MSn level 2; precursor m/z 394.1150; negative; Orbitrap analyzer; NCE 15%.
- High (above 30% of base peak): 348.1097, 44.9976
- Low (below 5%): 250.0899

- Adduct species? [M+HCOO]-
- Formula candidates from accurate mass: C10H25ClN3O6P (-0.4 ppm), C18H23NO2S2 (-0.6 ppm), C13H15F4N5O2 (+1.7 ppm), C13H18F3N5OS (-4.6 ppm), C11H20N5O6P (+4.8 ppm); 40 CHNOPSFCl formulas within 5 ppm
- what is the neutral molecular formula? C18H23NO2S2
- What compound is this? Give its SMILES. C1CCC(C(=O)NCC(C)(O)Cc2ccsc2)(c2cccs2)C1
